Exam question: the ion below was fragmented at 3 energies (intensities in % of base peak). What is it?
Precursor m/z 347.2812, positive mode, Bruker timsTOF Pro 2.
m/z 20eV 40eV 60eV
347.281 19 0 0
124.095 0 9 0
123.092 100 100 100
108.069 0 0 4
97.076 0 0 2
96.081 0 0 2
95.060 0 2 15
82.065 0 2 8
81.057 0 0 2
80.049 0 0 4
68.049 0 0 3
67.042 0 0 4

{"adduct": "[M+H]+", "fragments": "123.092 C7H11N2+; 95.060 C5H7N2+", "formula": "C20H34N4O", "smiles": "CCc1nn(C)cc1CN1CCC(NC(=O)CC2CCCCC2)CC1"}
